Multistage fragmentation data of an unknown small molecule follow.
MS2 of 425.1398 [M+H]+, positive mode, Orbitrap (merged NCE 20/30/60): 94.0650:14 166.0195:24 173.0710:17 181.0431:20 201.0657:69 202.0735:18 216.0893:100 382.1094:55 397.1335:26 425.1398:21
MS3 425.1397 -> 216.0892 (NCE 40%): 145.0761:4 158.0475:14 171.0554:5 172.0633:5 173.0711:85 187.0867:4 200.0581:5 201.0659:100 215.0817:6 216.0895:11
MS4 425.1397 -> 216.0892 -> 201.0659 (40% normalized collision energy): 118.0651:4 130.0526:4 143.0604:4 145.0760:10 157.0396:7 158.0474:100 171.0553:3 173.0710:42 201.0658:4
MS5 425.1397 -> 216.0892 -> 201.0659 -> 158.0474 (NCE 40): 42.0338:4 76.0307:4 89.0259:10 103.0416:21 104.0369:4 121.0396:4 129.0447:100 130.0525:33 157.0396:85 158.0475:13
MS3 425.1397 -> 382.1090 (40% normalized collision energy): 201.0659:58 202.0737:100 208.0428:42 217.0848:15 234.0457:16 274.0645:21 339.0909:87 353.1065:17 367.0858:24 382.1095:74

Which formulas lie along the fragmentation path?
C20H21N6O3S+ -(CH3N2)-> C19H18N4O3S+
formula: C20H20N6O3S
smiles: COc1cc(OC)cc(-n2nnc(-c3nsc(Nc4ccccc4OC)n3)c2C)c1
